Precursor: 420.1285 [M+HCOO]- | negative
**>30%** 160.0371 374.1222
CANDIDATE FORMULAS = C18H16F3N5O (-1.1 ppm), C15H23ClFN5OS (+1.9 ppm), C14H23FN5O2PS (+2.4 ppm), C17H23F2NO4S (-3.4 ppm), C15H17F4N5O2 (-4.1 ppm); 47 CHNOPSFCl formulas within 5 ppm
FORMULA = C18H16F3N5O
FRAGMENTS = 374.1222 C18H15F3N5O-
SMILES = Cn1nc(-c2cccnc2)cc1CNC(=O)Nc1ccc(C(F)(F)F)cc1
INSTRUMENT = Orbitrap ID-X
COLLISION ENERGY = NCE 15
